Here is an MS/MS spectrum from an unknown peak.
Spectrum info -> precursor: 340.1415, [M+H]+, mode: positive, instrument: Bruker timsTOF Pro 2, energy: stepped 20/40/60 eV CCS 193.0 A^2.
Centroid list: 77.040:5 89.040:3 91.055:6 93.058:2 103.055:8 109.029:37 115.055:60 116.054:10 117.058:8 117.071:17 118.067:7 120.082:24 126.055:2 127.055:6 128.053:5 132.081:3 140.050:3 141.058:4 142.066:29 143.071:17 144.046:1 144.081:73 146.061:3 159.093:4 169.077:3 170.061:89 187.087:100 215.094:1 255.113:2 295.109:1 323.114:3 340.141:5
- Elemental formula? C17H17N5O3
- Can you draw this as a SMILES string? Cc1occc1C(=O)NC(C)c1ccc(-n2cc(C(N)=O)nn2)cc1
- Which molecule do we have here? 1-(4-{1-[(2-methylfuran-3-yl)formamido]ethyl}phenyl)-1H-1,2,3-triazole-4-carboxamide
